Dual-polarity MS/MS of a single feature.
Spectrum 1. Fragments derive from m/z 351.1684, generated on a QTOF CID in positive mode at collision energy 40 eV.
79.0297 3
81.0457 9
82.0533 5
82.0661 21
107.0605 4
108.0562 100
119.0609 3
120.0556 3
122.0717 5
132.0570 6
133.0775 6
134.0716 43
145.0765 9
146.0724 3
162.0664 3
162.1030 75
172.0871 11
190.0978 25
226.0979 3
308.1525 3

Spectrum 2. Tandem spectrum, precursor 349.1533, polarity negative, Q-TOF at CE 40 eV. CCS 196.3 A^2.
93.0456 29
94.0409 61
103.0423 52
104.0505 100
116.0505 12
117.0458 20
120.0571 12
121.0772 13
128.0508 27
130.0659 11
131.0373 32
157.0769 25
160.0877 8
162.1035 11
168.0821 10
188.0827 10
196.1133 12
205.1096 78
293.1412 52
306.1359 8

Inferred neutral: 350.1611 from 351.1684 as [M+H]+, 350.1606 from 349.1533 as [M-H]-
formula	C17H18N8O
fragments	from the [M+H]+ precursor, 190.0978 C10H12N3O+, 162.1030 C9H12N3+, 134.0716 C7H8N3+, 108.0562 C5H6N3+, 82.0661 C5H8N+
smiles	O=C(Nc1ccc(-c2nnn[nH]2)cc1)C1CCN(c2cnccn2)CC1
